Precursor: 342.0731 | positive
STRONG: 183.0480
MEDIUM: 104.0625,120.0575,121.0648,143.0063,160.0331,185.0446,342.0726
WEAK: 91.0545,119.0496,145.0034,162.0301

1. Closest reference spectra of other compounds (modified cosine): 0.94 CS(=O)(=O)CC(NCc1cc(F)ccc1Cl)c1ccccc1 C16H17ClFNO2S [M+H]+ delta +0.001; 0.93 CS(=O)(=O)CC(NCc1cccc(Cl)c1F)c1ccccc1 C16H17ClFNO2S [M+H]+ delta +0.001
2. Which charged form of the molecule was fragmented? [M+H]+
3. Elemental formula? C16H17ClFNO2S
4. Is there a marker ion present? 91.0545 = benzyl/tropylium
5. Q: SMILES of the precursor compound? CS(=O)(=O)CC(NCc1ccc(Cl)c(F)c1)c1ccccc1
6. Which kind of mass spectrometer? Bruker timsTOF Pro 2
7. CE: 20 eV
8. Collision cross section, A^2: 177.7
